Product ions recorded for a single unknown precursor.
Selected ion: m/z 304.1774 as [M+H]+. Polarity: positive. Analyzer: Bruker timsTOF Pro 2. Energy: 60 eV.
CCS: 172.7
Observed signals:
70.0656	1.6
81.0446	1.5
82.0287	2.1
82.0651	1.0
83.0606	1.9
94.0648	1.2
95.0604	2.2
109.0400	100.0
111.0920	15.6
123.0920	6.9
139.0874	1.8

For [M+H]+ the neutral molecule weighs 304.1774 - 1.0073 = 303.1701.
Taking C15H21N5O2 from the 14 candidates at 10 ppm (+2.0 ppm error, RDBE 8).
My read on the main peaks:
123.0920 C7H11N2+, loss of C8H11N3O2
111.0920 C6H11N2+, loss of C9H11N3O2
109.0400 C5H5N2O+, loss of C10H17N3O
Pieces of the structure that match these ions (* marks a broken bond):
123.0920 *C(*)c1c(C)nn(C)c1C
111.0920 *c1c(C)nn(C)c1C
109.0400 *C(=O)c1ccnn1C
Thus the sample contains 1-methyl-N-[(2R,3S)-2-(1,3,5-trimethyl-1H-pyrazol-4-yl)oxolan-3-yl]-1H-pyrazole-5-carboxamide (C15H21N5O2), drawn as Cc1nn(C)c(C)c1C1OCCC1NC(=O)c1ccnn1C.
